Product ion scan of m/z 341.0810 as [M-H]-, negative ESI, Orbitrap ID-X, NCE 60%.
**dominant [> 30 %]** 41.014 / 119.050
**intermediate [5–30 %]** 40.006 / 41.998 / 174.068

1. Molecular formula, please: C17H15ClN4O2
2. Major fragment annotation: 119.050 C8H7O-, 41.998 CNO-, 41.014 CHN2-
3. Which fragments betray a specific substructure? 41.998 = cyanate
4. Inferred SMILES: O=C(NCc1ccc(Cl)cc1)Nc1nnc(Cc2ccccc2)o1
